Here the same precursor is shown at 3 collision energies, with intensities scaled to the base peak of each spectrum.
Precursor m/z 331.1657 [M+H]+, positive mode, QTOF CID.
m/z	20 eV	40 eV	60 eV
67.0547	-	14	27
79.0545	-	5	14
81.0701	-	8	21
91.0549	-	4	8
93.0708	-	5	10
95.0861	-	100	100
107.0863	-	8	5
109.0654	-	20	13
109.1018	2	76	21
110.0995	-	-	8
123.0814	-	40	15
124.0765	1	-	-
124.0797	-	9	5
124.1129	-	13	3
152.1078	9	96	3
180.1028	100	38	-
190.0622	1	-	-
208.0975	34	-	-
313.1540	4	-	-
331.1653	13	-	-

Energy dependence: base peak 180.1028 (C10H14NO2+) at low CE -> 95.0861 (C7H11+) at high CE.
- Which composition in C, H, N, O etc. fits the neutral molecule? C18H22N2O4
- SMILES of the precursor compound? COc1cccc(NC(=O)CN2C(=O)CC3(CCCCC3)C2=O)c1
